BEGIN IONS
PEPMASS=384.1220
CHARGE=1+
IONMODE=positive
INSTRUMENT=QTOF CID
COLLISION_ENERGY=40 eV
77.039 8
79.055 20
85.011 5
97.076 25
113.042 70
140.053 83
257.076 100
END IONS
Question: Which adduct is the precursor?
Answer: [M+H]+
Question: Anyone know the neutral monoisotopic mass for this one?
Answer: 383.1137
Question: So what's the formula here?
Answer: C17H22FN3O2S2
Question: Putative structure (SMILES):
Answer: c1(CN2CCN(S(=O)(=O)c3ccc(F)cc3)CC2)ncc(C(C)C)s1
Question: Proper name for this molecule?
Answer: 1-(4-fluorobenzenesulfonyl)-4-{[5-(propan-2-yl)-1,3-thiazol-2-yl]methyl}piperazine
